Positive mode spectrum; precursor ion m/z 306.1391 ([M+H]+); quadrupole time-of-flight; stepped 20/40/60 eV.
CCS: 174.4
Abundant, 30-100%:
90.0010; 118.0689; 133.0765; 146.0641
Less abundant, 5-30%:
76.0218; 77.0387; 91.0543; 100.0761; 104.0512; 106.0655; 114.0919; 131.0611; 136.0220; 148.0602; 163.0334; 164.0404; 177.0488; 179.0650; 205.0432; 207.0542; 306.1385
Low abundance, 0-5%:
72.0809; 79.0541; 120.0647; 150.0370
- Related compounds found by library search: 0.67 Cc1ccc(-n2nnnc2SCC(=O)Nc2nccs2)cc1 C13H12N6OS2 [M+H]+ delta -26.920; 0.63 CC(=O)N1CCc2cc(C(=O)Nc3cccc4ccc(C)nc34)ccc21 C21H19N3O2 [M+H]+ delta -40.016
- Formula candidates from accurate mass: C8H18F3N5O4 (+2.4 ppm), C14H19N5OS (+2.6 ppm), C10H19N5O6 (-5.6 ppm); 28 CHNOPSFCl formulas within 10 ppm
- Best-fit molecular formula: C14H19N5OS
- Determine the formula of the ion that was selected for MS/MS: C14H20N5OS+
- In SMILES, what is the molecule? CCC(C)NC(=O)CSc1nnnn1-c1ccc(C)cc1
